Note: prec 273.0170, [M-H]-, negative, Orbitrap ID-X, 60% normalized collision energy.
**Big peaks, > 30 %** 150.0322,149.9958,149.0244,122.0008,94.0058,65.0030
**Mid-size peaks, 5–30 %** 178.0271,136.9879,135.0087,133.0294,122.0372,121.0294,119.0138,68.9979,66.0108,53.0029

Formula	C11H11ClO6
Smiles	C1(C)OC(=O)c2c(O)c(OC)c(O)c(Cl)c2C1O
